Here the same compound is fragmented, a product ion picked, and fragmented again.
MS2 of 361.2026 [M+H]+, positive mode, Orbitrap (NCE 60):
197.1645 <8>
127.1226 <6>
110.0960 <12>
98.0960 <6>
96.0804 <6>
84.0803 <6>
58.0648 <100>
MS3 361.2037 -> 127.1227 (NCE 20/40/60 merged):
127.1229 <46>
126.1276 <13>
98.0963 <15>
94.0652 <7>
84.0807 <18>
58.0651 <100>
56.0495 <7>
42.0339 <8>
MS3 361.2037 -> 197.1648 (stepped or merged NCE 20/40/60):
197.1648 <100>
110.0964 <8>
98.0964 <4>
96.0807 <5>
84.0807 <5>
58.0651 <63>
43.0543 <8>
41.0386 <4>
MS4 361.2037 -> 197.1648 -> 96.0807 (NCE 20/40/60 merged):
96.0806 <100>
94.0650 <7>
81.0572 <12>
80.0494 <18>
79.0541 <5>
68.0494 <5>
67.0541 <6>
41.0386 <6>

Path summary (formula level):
C19H26FN4O2+ -(C12H11FN2O2)-> C7H15N2+
C19H26FN4O2+ -(C8H5FN2O)-> C11H21N2O+ -(C5H11NO)-> C6H10N+
formula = C19H25FN4O2
smiles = CC(C)C(=O)NCC1CCCN(Cc2nc(-c3ccc(F)cc3)no2)C1
